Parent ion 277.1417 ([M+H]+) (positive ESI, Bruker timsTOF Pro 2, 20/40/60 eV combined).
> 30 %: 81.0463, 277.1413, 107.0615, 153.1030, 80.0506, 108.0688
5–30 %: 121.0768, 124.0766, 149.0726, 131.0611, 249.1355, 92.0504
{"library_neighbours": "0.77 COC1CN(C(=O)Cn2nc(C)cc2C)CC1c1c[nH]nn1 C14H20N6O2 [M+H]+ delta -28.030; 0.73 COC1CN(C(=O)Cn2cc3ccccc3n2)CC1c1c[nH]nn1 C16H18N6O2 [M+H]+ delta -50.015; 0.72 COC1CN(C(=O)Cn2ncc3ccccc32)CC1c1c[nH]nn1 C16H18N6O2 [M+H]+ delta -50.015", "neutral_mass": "276.1335", "formula": "C12H16N6O2", "precursor_ion": "C12H17N6O2+", "rdbe": "8", "smiles": "COC1CN(C(=O)Cn2cccn2)CC1c1c[nH]nn1"}
